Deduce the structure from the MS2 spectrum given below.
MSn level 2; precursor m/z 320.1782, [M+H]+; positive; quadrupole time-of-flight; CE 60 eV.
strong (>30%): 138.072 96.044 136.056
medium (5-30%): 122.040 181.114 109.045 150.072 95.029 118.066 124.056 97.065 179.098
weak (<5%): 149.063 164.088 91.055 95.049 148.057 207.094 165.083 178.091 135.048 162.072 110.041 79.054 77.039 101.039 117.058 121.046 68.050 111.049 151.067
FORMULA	C17H22FN3O2
SMILES	O=C1CCC(CC(=O)N2CCN(c3ccc(F)cc3)CC2)CN1
